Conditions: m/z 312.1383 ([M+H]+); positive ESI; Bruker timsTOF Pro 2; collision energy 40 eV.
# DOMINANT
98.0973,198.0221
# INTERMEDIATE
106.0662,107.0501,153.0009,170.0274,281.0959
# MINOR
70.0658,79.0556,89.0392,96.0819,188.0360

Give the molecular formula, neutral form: C14H21N3O3S. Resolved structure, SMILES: Cc1ccc(S(N)(=O)=O)cc1C(=O)NC1CCCN(C)C1.
